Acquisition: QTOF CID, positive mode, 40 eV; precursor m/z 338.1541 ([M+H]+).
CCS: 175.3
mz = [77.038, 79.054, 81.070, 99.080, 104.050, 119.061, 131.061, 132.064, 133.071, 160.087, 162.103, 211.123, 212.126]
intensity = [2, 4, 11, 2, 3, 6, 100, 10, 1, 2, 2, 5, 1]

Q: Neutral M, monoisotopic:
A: 337.1460
Q: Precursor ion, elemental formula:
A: C16H24N3O3S+
Q: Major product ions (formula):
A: 131.061 C8H7N2+; 119.061 C7H7N2+; 81.070 C6H9+; 79.054 C6H7+
Q: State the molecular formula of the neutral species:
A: C16H23N3O3S
Q: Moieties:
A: methoxy, sulfonamide, benzene ring, imidazole
Q: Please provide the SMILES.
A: COC1(CS(=O)(=O)N(C)Cc2nc3ccccc3[nH]2)CCCC1
